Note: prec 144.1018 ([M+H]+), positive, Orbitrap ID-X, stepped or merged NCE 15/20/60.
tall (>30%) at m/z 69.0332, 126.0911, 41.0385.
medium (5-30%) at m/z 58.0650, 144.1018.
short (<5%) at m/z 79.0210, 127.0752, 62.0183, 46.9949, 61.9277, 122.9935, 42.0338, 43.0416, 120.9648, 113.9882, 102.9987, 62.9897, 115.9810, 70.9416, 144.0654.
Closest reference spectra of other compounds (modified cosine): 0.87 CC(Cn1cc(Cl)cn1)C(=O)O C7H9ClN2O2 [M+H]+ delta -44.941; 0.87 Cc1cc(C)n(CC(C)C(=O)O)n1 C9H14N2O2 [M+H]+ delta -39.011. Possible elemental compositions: C7H13NO2 (-0.7 ppm). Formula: C7H13NO2. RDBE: 2. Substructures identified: amide, alcohol. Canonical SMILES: C=C(C)C(=O)NCC(C)O. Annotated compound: N-(2-Hydroxypropyl)methacrylamide.
